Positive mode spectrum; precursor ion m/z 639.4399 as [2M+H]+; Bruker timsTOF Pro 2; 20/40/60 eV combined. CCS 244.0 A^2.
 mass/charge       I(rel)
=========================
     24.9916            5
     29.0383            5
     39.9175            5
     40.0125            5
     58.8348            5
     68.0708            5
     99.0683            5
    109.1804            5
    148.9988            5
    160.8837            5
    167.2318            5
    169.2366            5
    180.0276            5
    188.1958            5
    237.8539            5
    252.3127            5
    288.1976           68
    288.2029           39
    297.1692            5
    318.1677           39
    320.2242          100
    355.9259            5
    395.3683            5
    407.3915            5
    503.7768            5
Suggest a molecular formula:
C19H29NO3
Best-matching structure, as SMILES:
COC(C)(C(=O)NCC1CCCOC1C(C)C)c1ccccc1
